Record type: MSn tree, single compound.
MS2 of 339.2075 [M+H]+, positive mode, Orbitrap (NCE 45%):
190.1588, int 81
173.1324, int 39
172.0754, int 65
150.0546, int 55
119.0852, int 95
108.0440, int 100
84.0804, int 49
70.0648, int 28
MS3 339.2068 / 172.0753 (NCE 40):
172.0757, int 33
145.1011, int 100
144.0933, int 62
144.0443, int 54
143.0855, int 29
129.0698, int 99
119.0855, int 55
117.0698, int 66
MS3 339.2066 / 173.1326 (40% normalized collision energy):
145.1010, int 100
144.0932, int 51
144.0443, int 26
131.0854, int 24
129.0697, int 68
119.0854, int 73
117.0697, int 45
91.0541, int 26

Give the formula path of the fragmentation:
C21H27N2O2+, minus C10H17NO gives C11H10NO+
C21H27N2O2+, minus C8H10N2O2 gives C13H17+
FORMULA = C21H26N2O2
SMILES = CCc1ccc(C2CCCN(C(=O)CCc3ccc(=O)[nH]c3)C2)cc1
